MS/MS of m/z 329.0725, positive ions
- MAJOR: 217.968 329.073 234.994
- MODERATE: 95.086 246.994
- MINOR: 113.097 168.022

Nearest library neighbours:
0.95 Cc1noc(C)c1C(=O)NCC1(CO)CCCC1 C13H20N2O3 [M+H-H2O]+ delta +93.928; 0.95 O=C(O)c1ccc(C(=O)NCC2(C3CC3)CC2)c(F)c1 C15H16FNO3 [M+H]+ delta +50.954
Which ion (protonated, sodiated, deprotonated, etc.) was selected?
[M+H]+
Proposed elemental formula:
C14H17ClN2O3S
Annotate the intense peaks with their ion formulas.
246.994 C8H8ClN2O3S+; 234.994 C7H8ClN2O3S+; 217.968 C7H5ClNO3S+; 95.086 C7H11+
Predicted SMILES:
NS(=O)(=O)c1ccc(C(=O)N2CC3CCCCC32)c(Cl)c1
Instrument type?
Bruker timsTOF Pro 2
CE:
20 eV
Collision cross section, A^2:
175.6
